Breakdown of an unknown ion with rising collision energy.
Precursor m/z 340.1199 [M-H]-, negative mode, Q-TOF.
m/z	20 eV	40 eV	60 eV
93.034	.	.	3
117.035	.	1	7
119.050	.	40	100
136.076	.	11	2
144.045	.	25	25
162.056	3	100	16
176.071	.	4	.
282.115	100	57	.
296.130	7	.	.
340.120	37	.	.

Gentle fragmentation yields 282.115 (C17H16NO3-) as the main ion, while stronger fragmentation makes 119.050 (C8H7O-) the main ion.
- Fragment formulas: 282.115 C17H16NO3-; 162.056 C9H8NO2-; 144.045 C9H6NO-; 136.076 C8H10NO-; 119.050 C8H7O-
- State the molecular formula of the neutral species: C19H19NO5
- Best-matching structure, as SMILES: O=C(O)COc1ccc(CCNC(=O)C2Cc3ccccc3O2)cc1
